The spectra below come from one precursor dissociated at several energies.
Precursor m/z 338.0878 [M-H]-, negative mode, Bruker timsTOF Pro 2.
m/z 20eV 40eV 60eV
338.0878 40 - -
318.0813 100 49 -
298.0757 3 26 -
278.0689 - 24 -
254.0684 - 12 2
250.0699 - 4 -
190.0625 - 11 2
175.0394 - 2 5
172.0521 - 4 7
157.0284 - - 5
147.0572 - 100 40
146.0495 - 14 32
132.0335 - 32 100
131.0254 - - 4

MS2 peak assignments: 318.0813 C14H10F2N5O2-; 298.0757 C14H9FN5O2-; 278.0689 C14H8N5O2-; 254.0684 C12H8N5O2-; 190.0625 C9H8N3O2-
Candidate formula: C14H12F3N5O2
Structure, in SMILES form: Cn1c(=O)[nH]c2cc(C(=O)Nc3ccn(CC(F)(F)F)n3)ccc21
